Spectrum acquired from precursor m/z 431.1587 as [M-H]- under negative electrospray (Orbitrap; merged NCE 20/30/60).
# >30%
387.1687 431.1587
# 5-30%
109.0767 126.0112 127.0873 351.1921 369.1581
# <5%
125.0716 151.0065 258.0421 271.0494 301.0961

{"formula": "C20H25ClN6O3", "smiles": "c1(C(=O)O)ccc(Nc2nc(NC(CO)C(C)C)nc3c2ncn3C(C)C)cc1Cl", "name": "Purvalanol B"}
